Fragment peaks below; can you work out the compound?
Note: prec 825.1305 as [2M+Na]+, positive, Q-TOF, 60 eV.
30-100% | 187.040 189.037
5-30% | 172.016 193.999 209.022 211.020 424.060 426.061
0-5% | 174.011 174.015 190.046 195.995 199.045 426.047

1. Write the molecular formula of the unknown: C17H20ClNO6S
2. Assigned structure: COc1cc(S(=O)(=O)Nc2cc(OC)c(Cl)cc2OC)c(OC)cc1C
